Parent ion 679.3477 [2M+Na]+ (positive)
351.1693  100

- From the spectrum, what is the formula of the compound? C19H24N2O3
- RDBE: 9
- Instrument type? Bruker timsTOF Pro 2
- Which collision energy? 20 eV
- CCS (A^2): 245.4
